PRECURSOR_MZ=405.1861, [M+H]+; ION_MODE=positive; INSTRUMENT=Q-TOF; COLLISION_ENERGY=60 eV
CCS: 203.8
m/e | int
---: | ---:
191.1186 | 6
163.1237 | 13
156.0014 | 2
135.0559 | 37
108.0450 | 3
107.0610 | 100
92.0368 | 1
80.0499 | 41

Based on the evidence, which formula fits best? C21H26ClFN4O. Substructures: amide; aniline nitrogen; benzene ring; pyrrolidine; pyrazole; aryl fluoride; aryl chloride. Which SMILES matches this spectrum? CC(C)Cn1ncc(C(=O)NC2CCN(c3ccc(Cl)c(F)c3)C2)c1C1CC1. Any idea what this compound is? N-[1-(4-chloro-3-fluorophenyl)pyrrolidin-3-yl]-5-cyclopropyl-1-(2-methylpropyl)-1H-pyrazole-4-carboxamide.
